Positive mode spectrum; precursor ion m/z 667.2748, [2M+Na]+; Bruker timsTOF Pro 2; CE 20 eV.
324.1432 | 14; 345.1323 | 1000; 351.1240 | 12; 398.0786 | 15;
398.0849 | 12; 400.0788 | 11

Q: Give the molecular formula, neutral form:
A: C18H18N4O2
Q: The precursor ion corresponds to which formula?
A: C36H36N8NaO4+
Q: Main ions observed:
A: 345.1323 C18H18N4NaO2+
Q: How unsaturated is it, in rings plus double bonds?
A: 12
